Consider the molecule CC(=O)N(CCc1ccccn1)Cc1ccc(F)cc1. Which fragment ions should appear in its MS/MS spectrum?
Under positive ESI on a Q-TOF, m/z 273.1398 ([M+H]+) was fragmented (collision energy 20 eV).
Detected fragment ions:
tall (over 30%): 106.065 [C7H8N+] / 109.045 [C7H6F+] / 273.140 [C16H18FN2O+]. medium (5 to 30%): 214.103 [C14H13FN+] / 231.130 [C14H16FN2+]. short (up to 5%): 94.066 [C6H8N+] / 121.076 [C7H9N2+].
